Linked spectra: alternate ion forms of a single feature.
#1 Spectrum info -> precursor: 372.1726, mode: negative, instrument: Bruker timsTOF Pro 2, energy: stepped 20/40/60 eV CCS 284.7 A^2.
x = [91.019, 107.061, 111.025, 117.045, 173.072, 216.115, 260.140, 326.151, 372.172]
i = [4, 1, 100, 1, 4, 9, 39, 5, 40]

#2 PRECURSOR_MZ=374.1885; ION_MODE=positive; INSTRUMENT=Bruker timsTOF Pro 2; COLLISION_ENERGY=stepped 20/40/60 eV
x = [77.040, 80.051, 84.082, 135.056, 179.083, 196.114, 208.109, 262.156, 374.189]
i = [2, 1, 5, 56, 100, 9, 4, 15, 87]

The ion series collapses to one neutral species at 373.1799 from 372.1726 as [M-H]-, 373.1812 from 374.1885 as [M+H]+.
Q: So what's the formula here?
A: C20H24FN3O3
Q: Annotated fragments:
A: from the [M-H]- precursor, 326.151 C18H20N3O3-; 260.140 C14H18N3O2-; 173.072 C10H9N2O-; 111.025 C6H4FO-; 91.019 C6H3O-
Q: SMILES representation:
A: CC1Cc2c(C(=O)N3CCC(Oc4ccccc4F)CC3)n[nH]c2C(C)O1
